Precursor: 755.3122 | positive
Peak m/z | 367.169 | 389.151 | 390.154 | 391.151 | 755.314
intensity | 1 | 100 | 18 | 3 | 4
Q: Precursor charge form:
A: [2M+Na]+
Q: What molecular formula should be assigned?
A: C18H26N2O4S
Q: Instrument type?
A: Bruker timsTOF Pro 2
Q: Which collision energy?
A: 20 eV
Q: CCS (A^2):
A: 258.3
